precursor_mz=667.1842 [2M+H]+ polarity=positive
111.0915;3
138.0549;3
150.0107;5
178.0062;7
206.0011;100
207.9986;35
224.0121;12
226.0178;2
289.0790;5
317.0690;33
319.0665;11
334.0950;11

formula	C16H16ClN3O3
smiles	CC1CN(C(=O)c2coc(-c3ccccc3Cl)n2)CC1C(N)=O
name	(3S,4S)-1-[2-(2-chlorophenyl)-1,3-oxazole-4-carbonyl]-4-methylpyrrolidine-3-carboxamide
instrument	Bruker timsTOF Pro 2
collision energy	60 eV
ccs	243.5
